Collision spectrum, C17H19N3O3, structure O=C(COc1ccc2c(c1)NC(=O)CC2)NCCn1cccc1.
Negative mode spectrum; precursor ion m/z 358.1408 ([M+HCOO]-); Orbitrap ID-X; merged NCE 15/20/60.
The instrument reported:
**+++ (over 30%)** 44.998 162.055 312.134
**++ (5 to 30%)** 66.034 120.045 161.047 161.071 173.071 187.087 245.092 254.129
**+ (up to 5%)** 133.053
